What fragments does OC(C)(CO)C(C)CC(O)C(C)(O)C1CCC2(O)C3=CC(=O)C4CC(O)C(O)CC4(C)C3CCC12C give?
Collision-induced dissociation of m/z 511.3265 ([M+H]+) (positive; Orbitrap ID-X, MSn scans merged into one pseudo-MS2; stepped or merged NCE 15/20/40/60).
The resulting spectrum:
mid (5-30%): m/z 439.285, 373.238, 347.222, 231.138, 145.101, 107.085, 105.070, 93.070, 81.070, 55.054
high (>30%): m/z 475.306, 457.295, 399.253, 371.222, 249.149, 123.080
